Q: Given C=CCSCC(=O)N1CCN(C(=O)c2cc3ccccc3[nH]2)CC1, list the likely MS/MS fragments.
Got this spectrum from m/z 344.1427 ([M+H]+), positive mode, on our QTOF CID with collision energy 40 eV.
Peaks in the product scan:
87.026: 2
87.091: 5
89.039: 6
113.071: 3
116.050: 15
144.045: 100
157.043: 2
